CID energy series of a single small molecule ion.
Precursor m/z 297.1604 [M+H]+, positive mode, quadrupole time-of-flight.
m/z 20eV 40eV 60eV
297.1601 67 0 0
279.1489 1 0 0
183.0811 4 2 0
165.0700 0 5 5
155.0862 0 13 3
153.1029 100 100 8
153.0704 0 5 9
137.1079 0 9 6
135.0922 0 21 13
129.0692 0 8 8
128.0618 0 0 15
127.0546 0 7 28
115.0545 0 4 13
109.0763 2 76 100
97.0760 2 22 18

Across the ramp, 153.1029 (C8H13N2O+) is the base peak at the low end and 109.0763 (C6H9N2+) at the high end.
1. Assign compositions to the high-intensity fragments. 155.0862 C12H11+; 153.1029 C8H13N2O+; 135.0922 C8H11N2+; 128.0618 C10H8+; 127.0546 C10H7+; 115.0545 C9H7+; 109.0763 C6H9N2+; 97.0760 C5H9N2+
2. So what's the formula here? C18H20N2O2
3. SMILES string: n1(CC(O)COc2ccc3ccccc3c2)nc(C)cc1C
